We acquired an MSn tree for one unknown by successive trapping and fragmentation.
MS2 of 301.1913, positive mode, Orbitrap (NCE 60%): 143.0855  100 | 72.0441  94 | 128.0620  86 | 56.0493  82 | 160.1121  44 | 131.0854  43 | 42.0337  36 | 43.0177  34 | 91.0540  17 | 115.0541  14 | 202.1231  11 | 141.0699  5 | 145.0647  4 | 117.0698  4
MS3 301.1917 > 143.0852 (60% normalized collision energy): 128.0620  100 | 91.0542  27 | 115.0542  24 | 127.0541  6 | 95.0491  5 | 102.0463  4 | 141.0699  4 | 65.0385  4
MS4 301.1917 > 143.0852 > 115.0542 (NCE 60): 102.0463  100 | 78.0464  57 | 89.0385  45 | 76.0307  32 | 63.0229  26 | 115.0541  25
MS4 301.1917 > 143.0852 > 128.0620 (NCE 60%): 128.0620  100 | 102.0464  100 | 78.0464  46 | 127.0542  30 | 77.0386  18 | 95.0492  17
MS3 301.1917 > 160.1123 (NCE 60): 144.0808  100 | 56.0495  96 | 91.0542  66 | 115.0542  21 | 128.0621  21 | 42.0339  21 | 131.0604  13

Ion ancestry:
C18H25N2O2+ -(C7H14N2O2)-> C11H11+ -(C2H4)-> C9H7+
C18H25N2O2+ -(C7H14N2O2)-> C11H11+ -(CH3)-> C10H8+
C18H25N2O2+ -(C7H11NO2)-> C11H14N+
{"adduct": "[M+H]+", "formula": "C18H24N2O2", "smiles": "CC(=O)N1CCC(C(=O)NC2CCC2)(c2ccccc2)CC1"}
